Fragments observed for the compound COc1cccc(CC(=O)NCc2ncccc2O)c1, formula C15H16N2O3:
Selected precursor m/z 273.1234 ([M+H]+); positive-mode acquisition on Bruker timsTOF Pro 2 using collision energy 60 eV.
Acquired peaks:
abundant, over 30%: [91.055 [C7H7+] / 108.045 [C6H6NO+] / 121.065 [C8H9O+] / 80.050 [C5H6N+] / 78.047 [C6H6+]]
less abundant, 5 to 30%: [77.040 [C6H5+] / 106.042 [C7H6O+] / 65.040 [C5H5+]]
CCS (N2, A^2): 166.9
